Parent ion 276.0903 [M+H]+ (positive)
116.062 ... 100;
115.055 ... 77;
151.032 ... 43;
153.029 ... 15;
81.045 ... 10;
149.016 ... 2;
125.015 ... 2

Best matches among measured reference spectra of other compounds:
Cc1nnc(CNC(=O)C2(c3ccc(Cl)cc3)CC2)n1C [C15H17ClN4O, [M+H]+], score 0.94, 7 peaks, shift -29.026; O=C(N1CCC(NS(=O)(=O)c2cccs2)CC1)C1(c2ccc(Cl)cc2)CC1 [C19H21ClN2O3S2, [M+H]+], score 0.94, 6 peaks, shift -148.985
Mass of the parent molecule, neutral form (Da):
275.0825
Possible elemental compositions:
C9H11F2N5O3 (+0.1 ppm), C14H14ClN3O (+1.8 ppm), C12H13N5OS (-3.8 ppm), C7H11ClFN9 (+7.4 ppm), C7H10F5N5O (+9.0 ppm); 33 CHNOPSFCl formulas within 10 ppm
Formula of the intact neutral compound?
C14H14ClN3O
Major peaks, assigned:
151.032 C9H8Cl+; 116.062 C9H8+; 115.055 C9H7+; 81.045 C4H5N2+
Anyone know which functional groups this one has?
amide, benzene ring, pyrazole, aryl chloride
Canonical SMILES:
c1c(Cl)cccc1C1(C(=O)NCc2cc[nH]n2)CC1
Instrument:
Bruker timsTOF Pro 2
CE:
40 eV
Collision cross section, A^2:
166.5
